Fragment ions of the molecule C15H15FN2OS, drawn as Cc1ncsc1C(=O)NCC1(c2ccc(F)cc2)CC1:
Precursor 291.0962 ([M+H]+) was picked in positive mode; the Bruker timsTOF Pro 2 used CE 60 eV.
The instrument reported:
70.996 5
73.012 35
75.023 4 C6H3+
83.030 5
95.030 4 C6H4F+
98.007 5
99.015 6
100.022 100
101.040 29
109.046 39 C7H6F+
121.046 23 C8H6F+
126.002 10 C5H4NOS+
127.055 3
128.063 3
133.046 5 C9H6F+
134.053 6 C9H7F+
143.028 10 C5H7N2OS+
146.054 3 C10H7F+
Ion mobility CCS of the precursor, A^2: 169.8
